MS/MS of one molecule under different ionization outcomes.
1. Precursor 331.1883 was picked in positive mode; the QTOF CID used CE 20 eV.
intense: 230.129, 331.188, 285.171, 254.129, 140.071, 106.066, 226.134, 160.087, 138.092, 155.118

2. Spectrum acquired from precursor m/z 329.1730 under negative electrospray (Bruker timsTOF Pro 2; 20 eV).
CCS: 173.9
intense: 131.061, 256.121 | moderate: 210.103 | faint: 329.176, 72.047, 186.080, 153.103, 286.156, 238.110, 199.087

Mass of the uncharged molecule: 330.1810 from 331.1883 as [M+H]+; 330.1803 from 329.1730 as [M-H]-.
Top-ranked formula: C16H22N6O2
Annotate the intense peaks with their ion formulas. from the [M+H]+ precursor, 155.118 C8H15N2O+, 140.071 C7H10NO2+, 138.092 C8H12NO+, 106.066 C7H8N+
Any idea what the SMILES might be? CNC(=O)CC1(O)CCCN(c2nnnn2-c2ccc(C)cc2)C1
